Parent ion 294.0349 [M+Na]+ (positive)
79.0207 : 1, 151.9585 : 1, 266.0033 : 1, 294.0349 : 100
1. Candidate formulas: C12H8F3NO3 (+0.2 ppm), C7H14FN3O3S2 (-1.4 ppm), C9H15ClFNO3S (+4.3 ppm); 20 CHNOPSFCl formulas within 5 ppm
2. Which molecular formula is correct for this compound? C12H8F3NO3
3. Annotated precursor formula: C12H8F3NNaO3+
4. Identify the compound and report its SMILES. CCOC(=O)c1c[nH]c2c(F)c(F)c(F)cc2c1=O
5. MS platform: Orbitrap ID-X
6. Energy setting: merged NCE 20/30/60
